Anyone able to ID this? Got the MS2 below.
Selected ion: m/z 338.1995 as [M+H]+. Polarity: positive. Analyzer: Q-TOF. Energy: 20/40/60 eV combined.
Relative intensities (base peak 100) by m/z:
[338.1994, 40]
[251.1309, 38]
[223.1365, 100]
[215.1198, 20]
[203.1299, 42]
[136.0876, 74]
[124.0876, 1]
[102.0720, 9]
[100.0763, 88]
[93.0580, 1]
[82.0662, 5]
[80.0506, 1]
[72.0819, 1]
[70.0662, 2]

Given [M+H]+, one obtains M = 338.1995 - 1.0073 = 337.1922 Da.
Mass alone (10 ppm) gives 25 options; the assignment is C16H24FN5O2, error +2.4 ppm, RDBE 7.
Product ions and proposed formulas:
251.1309 C12H16FN4O+, loss of morpholine (C4H9NO)
223.1365 C11H16FN4+, loss of C5H9NO2
215.1198 C10H16FN2O2+, loss of C6H9N3
102.0720 C5H9FN+, loss of C11H16N4O2
100.0763 C5H10NO+, loss of C11H15FN4O; methylene-morpholinium
82.0662 C5H8N+, loss of C11H17FN4O2
Pieces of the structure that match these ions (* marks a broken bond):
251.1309 *C(=O)C1CC(F)CN1Cc1nnc2n1CCCC2
223.1365 *C1CC(F)CN1Cc1nnc2n1CCCC2
215.1198 *CN1CC(F)CC1C(=O)N1CCOCC1
102.0720 *CN1CC(F)CC1*
So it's O=C(C1CC(F)CN1Cc1nnc2n1CCCC2)N1CCOCC1, which fits C16H24FN5O2.
